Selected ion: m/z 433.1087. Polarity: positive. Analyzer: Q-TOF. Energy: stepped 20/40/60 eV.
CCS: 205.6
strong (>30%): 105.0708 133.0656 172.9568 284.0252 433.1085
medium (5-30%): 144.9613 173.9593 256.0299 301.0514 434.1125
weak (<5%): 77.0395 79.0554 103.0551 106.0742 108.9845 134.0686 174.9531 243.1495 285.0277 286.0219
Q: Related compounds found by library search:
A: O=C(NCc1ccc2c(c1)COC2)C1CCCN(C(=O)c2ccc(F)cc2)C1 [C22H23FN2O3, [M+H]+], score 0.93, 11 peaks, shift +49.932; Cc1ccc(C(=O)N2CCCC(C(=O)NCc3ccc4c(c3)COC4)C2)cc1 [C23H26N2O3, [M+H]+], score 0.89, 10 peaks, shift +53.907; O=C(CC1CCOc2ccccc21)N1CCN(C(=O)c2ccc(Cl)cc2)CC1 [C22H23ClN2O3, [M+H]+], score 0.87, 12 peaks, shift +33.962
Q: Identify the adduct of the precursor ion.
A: [M+H]+
Q: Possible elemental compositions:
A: C29H12N4O (+0.7 ppm), C22H22Cl2N2O3 (+1.6 ppm), C13H22F5O8P (+9.7 ppm); 297 CHNOPSFCl formulas within 10 ppm
Q: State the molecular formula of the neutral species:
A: C22H22Cl2N2O3
Q: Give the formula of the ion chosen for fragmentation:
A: C22H23Cl2N2O3+
Q: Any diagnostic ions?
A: 77.0395 = phenyl
Q: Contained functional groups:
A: amide, benzene ring, piperidine, aryl chloride
Q: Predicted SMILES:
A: O=C(NCc1ccc2c(c1)COC2)C1CCCN(C(=O)c2ccc(Cl)c(Cl)c2)C1
Q: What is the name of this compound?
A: 1-(3,4-dichlorobenzoyl)-N-[(1,3-dihydro-2-benzofuran-5-yl)methyl]piperidine-3-carboxamide
